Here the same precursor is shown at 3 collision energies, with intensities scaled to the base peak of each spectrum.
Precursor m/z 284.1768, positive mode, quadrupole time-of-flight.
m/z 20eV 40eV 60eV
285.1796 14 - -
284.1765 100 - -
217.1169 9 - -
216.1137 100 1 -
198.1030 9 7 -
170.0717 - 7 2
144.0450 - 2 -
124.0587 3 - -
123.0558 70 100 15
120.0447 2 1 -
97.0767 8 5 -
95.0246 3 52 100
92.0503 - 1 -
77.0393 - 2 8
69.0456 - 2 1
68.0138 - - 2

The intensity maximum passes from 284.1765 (C17H22N3O+) at low energy to 95.0246 (C4H3N2O+) at high energy.
1. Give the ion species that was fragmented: [M+H]+
2. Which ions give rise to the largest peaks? 216.1137 C12H14N3O+, 123.0558 C6H7N2O+, 95.0246 C4H3N2O+
3. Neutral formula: C17H21N3O
4. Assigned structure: C1CC(CN(C(=O)c2cnn(CC)c2)c2ccccc2)C1
